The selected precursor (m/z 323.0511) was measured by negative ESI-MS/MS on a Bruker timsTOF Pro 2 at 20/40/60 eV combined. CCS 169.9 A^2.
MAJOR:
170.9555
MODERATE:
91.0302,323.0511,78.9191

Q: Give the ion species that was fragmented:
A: [M-H]-
Q: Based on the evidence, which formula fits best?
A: C13H17BrN4O
Q: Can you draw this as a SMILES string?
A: O=C(Nc1ccncc1Br)NC1CC2CCC(C1)N2
